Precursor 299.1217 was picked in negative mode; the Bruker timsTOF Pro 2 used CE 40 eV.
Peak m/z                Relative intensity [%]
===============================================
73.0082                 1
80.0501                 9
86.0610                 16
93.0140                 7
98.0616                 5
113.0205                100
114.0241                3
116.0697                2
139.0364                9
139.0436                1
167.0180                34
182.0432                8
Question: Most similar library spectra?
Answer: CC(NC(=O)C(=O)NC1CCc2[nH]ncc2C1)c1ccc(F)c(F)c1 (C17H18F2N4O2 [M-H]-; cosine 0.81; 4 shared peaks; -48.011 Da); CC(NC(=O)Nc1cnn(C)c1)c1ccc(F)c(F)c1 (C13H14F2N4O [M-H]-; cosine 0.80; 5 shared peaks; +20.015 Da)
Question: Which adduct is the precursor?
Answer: [M-H]-
Question: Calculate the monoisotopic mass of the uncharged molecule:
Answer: 300.1285
Question: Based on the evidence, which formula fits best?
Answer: C14H18F2N2O3
Question: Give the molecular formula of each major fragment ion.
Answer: 182.0432 C9H6F2NO-; 139.0364 C8H5F2-; 113.0205 C6H3F2-; 98.0616 C5H8NO-; 93.0140 C6H2F-; 86.0610 C4H8NO-; 80.0501 C5H6N-
Question: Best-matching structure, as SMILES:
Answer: CC(NC(=O)N1CCOC(CO)C1)c1ccc(F)c(F)c1
